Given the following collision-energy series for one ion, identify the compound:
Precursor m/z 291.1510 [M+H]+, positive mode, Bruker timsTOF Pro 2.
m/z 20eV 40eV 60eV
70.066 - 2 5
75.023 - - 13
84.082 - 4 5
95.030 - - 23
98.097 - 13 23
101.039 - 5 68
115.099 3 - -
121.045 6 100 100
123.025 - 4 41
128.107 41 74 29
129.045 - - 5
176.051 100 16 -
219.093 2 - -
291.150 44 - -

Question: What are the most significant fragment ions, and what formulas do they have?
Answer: 176.051 C10H7FNO+; 128.107 C7H14NO+; 98.097 C6H12N+; 95.030 C6H4F+; 75.023 C6H3+
Question: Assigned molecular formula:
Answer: C16H19FN2O2
Question: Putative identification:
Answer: 4-{[5-(4-fluorophenyl)-1,3-oxazol-2-yl]methyl}-2,2-dimethylmorpholine
Question: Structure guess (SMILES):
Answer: CC1(C)CN(Cc2ncc(-c3ccc(F)cc3)o2)CCO1
